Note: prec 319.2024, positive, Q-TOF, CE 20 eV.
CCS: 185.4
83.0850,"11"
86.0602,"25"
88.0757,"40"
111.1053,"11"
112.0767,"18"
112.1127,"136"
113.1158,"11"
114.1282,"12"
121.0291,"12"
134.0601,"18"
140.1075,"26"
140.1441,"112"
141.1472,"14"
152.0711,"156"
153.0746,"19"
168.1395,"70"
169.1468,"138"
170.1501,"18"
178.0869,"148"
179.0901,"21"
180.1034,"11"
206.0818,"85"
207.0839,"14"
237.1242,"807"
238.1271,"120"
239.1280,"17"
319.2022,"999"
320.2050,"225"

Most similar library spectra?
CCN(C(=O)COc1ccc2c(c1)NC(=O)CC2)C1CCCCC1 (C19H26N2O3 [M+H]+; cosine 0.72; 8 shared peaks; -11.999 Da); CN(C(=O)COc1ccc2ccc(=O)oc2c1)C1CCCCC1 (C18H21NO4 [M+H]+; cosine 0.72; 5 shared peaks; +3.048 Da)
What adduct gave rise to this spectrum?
[M+H]+
Neutral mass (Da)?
318.1943
Assigned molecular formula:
C18H26N2O3
Output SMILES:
CNC(=O)c1ccc(OC(C)C(=O)N(C)C2CCCCC2)cc1
